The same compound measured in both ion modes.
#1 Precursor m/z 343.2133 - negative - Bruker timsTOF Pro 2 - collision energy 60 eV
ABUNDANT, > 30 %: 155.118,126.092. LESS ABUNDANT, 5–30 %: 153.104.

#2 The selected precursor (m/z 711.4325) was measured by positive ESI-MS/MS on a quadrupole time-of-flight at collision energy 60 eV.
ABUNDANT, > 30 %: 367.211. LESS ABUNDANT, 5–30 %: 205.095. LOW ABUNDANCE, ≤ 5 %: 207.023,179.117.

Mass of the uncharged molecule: 344.2206 from 343.2133 as [M-H]-; 344.2216 from 711.4325 as [2M+Na]+.
Q: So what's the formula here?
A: C19H28N4O2
Q: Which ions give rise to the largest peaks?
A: from the [M-H]- precursor, 155.118 C8H15N2O-; 153.104 C8H13N2O-; 126.092 C7H12NO-
Q: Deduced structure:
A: O=C(NCCNC(=O)C1CCCC1)NC1CCN(c2ccccc2)C1
